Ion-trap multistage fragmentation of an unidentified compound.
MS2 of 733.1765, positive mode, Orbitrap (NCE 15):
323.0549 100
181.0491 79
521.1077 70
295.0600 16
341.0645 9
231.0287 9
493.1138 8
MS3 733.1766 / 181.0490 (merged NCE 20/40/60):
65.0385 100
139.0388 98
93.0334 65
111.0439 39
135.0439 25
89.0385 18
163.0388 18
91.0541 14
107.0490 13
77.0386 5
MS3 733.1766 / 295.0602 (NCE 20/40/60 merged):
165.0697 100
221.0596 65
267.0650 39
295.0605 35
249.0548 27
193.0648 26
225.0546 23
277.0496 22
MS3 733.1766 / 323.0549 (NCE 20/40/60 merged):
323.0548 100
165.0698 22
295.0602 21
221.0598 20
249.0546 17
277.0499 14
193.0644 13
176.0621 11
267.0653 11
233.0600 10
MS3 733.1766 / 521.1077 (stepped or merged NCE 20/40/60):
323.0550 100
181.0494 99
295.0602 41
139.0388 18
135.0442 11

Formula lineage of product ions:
C37H33O16+, minus C28H24O12 gives C9H9O4+
C37H33O16+, minus C20H22O11 gives C17H11O5+
C37H33O16+, minus C19H22O10 gives C18H11O6+
C37H33O16+, minus C10H12O5 gives C27H21O11+
ADDUCT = [M+H]+
FORMULA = C37H32O16
CLASS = 2-arylbenzofuran flavonoids
SMILES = COC(=O)C(Cc1ccc(O)c(O)c1)OC(=O)C1c2c(C=CC(=O)OC(Cc3ccc(O)c(O)c3)C(=O)O)ccc(O)c2OC1c1ccc(O)c(O)c1
NAME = 9''-Methyl salvianolate B
